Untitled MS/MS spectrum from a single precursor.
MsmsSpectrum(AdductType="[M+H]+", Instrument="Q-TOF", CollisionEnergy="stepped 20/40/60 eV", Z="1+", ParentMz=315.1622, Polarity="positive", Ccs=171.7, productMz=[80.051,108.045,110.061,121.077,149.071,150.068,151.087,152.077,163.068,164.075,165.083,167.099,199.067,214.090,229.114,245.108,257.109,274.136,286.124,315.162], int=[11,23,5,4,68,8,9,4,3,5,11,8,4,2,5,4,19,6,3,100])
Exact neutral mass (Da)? 314.1543. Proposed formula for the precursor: C17H20FN4O+. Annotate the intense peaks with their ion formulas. 257.109 C15H14FN2O+; 167.099 C9H12FN2+; 165.083 C9H10FN2+; 151.087 C8H11N2O+; 149.071 C8H9N2O+. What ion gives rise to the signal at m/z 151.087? C8H11N2O+. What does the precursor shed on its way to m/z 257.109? C2H6N2. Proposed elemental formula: C17H19FN4O. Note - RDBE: 10. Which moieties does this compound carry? amide, aniline nitrogen, benzene ring, pyrimidine, aryl fluoride. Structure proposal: CCc1nc(C)ncc1C(=O)N1CCN(C)c2ccc(F)cc21.
